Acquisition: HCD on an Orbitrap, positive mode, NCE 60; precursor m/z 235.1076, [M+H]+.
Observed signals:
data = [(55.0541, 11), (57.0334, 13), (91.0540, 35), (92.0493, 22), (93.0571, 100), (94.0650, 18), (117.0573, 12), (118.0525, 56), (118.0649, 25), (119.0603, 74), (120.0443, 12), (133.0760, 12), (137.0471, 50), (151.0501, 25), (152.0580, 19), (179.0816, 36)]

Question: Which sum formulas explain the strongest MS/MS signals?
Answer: 119.0603 C7H7N2+, 118.0525 C7H6N2+, 93.0571 C6H7N+
Question: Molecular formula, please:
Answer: C12H14N2O3
Question: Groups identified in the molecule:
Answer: carboxylic acid, lactam, aniline nitrogen, benzene ring
Question: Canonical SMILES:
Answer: CC1Nc2ccc(C(=O)O)cc2NC(=O)C1C
